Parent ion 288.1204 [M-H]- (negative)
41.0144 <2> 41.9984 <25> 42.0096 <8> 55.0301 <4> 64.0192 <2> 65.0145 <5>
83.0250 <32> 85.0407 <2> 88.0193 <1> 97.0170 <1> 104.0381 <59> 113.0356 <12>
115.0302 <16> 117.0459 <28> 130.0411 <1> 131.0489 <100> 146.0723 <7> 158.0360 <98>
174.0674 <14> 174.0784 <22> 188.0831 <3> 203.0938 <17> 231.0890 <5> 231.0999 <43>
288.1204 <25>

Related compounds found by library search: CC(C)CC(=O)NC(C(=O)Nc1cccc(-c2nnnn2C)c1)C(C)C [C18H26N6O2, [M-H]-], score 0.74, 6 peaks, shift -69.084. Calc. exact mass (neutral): 289.1287. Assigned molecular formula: C12H15N7O2. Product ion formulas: 231.0999 C10H11N6O-, 117.0459 C7H5N2-, 83.0250 C3H3N2O-. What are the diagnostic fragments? 41.9984 = cyanate. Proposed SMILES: Cn1nnnc1-c1cccc(NC(=O)CNC(=O)CN)c1. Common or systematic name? 2-amino-N-({[3-(1-methyl-1H-1,2,3,4-tetrazol-5-yl)phenyl]carbamoyl}methyl)acetamide. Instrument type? Orbitrap ID-X, MSn scans merged into one pseudo-MS2. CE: NCE 20/30/40/60 merged.
